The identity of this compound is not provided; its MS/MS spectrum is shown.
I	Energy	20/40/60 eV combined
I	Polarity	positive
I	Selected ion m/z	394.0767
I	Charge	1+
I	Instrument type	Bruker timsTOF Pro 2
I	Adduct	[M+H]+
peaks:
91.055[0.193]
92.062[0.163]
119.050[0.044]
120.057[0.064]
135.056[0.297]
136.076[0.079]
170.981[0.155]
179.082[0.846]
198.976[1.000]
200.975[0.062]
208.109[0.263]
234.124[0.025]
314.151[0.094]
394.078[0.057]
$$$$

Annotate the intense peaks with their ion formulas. 208.109 C10H14N3O2+, 198.976 C8H8BrO+, 179.082 C9H11N2O2+, 135.056 C7H7N2O+, 91.055 C7H7+
Assignment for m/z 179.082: C9H11N2O2+
Q: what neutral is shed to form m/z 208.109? C7H7BrO
Formula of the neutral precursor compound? C17H20BrN3O3
List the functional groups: amide, furan, pyrazole, aryl bromide
Structure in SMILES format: CC1Cc2c(C(=O)N3CCCc4oc(Br)cc4C3)n[nH]c2C(C)O1
